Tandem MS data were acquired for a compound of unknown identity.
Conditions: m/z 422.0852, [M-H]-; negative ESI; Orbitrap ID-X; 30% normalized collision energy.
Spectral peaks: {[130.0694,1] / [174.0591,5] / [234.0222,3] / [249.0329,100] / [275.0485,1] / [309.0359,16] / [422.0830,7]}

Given [M-H]-, one obtains M = 422.0852 + 1.0073 = 423.0925 Da.
Formula: C18H21N3O5S2, +0.5 ppm, RDBE 10 (one of 111 candidates at 5 ppm).
With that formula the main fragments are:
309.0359 C13H13N2O3S2-, loss of C5H7NO2
249.0329 C11H9N2O3S-, loss of C7H11NO2S
174.0591 C7H12NO2S-, loss of C11H8N2O3S
Chemical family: Organic oxygen compounds > Organooxygen compounds > Ethers
The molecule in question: Prinomastat (C18H21N3O5S2), SMILES CC1(C)SCCN(S(=O)(=O)c2ccc(Oc3ccncc3)cc2)C1C(=O)NO.
Closely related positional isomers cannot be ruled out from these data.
